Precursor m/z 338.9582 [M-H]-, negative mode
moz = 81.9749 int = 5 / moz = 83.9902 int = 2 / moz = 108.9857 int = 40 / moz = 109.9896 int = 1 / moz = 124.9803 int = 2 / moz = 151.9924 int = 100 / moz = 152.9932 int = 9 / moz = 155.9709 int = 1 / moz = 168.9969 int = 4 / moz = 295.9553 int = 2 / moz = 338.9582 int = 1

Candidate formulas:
C12H6ClFN4OS2 (-0.2 ppm), C12H5F5O2S2 (+1.1 ppm), C6H8ClF3N4O3S2 (-7.0 ppm); 100 CHNOPSFCl formulas within 10 ppm
Formula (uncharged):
C12H6ClFN4OS2
For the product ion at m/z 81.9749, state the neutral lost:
C9H5ClFN3OS
Canonical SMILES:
O=C(Nc1nnc(-c2c(F)cccc2Cl)s1)c1cscn1
Instrument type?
Bruker timsTOF Pro 2
Which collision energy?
40 eV
Collision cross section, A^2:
185.8
